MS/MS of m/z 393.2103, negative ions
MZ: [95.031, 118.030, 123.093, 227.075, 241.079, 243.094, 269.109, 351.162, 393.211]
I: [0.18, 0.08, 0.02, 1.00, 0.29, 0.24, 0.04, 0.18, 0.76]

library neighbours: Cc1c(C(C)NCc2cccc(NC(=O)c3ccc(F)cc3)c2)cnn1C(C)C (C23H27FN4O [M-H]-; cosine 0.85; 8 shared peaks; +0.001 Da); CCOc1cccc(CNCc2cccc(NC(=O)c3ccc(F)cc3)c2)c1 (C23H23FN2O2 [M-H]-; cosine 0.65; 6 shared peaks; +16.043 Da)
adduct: [M-H]-
neutral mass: 394.2169
formula: C23H27FN4O
fragments: 243.094 C14H12FN2O-, 241.079 C14H10FN2O-, 95.031 C6H4F-
smiles: Cc1c(C(C)NCc2ccc(NC(=O)c3ccc(F)cc3)cc2)cnn1C(C)C
instrument: Bruker timsTOF Pro 2
collision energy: 40 eV
ccs: 199.9
